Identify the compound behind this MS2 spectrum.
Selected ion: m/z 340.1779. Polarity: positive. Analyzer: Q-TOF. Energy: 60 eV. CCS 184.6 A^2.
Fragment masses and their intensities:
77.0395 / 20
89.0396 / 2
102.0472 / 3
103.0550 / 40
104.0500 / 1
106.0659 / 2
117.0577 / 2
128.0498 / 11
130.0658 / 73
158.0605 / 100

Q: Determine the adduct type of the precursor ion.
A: [M+H]+
Q: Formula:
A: C18H21N5O2
Q: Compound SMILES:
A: C1c2nnn(CCOC)c2CCN1C(=O)c1cn(C)c2ccccc12
